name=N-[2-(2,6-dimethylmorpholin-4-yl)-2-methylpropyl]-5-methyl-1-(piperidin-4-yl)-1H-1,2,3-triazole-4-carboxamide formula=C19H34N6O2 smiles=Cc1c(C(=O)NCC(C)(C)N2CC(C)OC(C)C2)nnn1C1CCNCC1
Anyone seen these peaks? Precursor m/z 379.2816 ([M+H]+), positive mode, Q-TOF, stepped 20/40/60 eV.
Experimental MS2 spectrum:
- Faint (<5%): 108.0809; 110.0358; 112.0761; 153.1022
- Moderate (5-30%): 98.0967; 116.1074; 181.1090
- Intense (>30%): 84.0811; 264.1824; 379.2823
Ion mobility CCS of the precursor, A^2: 203.2
